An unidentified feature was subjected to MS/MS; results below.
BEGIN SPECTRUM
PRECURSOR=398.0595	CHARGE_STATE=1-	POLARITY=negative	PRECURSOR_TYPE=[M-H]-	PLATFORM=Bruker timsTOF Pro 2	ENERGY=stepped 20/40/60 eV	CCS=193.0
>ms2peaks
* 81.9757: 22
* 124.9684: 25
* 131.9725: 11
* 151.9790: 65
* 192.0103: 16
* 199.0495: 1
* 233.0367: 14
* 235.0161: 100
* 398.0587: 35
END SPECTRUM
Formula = C17H13F4N3O2S
Groups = amide, benzene ring, thiazole, trifluoromethyl, aryl fluoride
Smiles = CCC(NC(=O)c1cc(-c2cccc(F)c2)no1)c1nc(C(F)(F)F)cs1
